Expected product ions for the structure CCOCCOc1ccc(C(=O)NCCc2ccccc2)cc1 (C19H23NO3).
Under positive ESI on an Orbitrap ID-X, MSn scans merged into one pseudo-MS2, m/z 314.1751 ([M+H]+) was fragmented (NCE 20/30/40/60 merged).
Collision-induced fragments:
s, >30%	314.175 [C19H24NO3+] 193.086 [C11H13O3+] 121.028 [C7H5O2+] 105.070 [C8H9+] 65.038 [C5H5+] 45.033 [C2H5O+]
m, 5-30%	111.044 79.054 [C6H7+] 77.038 [C6H5+] 73.065 [C4H9O+] 51.023
